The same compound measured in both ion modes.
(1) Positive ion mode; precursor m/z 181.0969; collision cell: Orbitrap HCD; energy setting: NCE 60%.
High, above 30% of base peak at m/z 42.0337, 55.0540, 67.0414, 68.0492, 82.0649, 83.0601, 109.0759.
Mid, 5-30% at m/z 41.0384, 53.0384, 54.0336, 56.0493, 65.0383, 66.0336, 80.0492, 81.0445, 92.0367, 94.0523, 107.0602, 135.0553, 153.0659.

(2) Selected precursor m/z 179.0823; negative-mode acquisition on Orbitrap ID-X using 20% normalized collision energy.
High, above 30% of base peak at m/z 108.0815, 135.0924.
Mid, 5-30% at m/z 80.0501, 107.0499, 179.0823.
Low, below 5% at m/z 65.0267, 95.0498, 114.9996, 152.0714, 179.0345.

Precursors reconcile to 180.0896 from 181.0969 as [M+H]+, 180.0896 from 179.0823 as [M-H]-.
Identify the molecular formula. C9H12N2O2
What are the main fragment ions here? from the [M+H]+ precursor, 153.0659 C7H9N2O2+, 109.0759 C6H9N2+, 83.0601 C4H7N2+, 55.0540 C4H7+, 53.0384 C4H5+
Structure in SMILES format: C1CC(c2cnn(C)c2C(=O)O)C1
